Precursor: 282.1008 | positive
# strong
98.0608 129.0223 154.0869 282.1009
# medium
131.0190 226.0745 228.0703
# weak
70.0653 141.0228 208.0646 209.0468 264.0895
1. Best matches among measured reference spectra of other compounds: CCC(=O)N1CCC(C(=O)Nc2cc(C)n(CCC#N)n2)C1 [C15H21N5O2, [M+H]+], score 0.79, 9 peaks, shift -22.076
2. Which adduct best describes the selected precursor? [M+H]+
3. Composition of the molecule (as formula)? C13H16ClN3O2
4. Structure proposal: CCC(=O)N1CCC(C(=O)Nc2cc(Cl)ccn2)C1
5. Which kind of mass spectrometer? Bruker timsTOF Pro 2
6. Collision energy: 20 eV
7. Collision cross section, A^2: 159.4
